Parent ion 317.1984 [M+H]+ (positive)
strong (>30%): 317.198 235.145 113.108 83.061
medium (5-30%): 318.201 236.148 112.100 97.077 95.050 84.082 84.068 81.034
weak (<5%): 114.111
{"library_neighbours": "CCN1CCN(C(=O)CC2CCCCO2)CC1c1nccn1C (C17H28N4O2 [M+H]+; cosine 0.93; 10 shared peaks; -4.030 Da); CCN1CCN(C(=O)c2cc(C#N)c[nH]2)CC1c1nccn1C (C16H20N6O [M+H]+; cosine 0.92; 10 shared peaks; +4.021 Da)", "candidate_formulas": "C9H26ClFN8O (+2.9 ppm), C17H24N4O2 (+3.8 ppm), C12H24F4N4O (+7.9 ppm), C16H28O6 (+8.0 ppm), C10H21FN10O (+8.7 ppm); 19 CHNOPSFCl formulas within 10 ppm", "formula": "C17H24N4O2", "fragments": "235.145 C13H19N2O2+; 113.108 C6H13N2+; 112.100 C6H12N2+; 97.077 C5H9N2+; 95.050 C6H7O+; 84.082 C5H10N+; 83.061 C4H7N2+; 81.034 C5H5O+", "rdbe": "8", "smiles": "CCN1CCN(C(=O)CCc2ccoc2)CC1c1nccn1C", "instrument": "Bruker timsTOF Pro 2", "collision_energy": "stepped 20/40/60 eV", "ccs": "166.5"}
